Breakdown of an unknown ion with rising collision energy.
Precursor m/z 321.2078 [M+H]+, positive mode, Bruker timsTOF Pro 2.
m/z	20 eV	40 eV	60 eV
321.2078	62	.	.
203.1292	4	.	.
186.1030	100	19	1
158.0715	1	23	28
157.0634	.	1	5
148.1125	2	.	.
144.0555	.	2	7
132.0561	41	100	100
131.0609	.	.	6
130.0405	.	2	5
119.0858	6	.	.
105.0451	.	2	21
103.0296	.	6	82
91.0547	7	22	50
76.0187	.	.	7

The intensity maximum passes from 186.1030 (C11H12N3+) at low energy to 132.0561 (C7H6N3+) at high energy.
Question: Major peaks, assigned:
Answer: 186.1030 C11H12N3+; 158.0715 C9H8N3+; 132.0561 C7H6N3+; 105.0451 C6H5N2+; 103.0296 C6H3N2+; 91.0547 C7H7+
Question: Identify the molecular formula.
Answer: C20H24N4
Question: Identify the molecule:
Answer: 6-{4-[(2-phenylpropyl)amino]piperidin-1-yl}pyridine-3-carbonitrile
Question: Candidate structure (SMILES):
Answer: CC(CNC1CCN(c2ccc(C#N)cn2)CC1)c1ccccc1
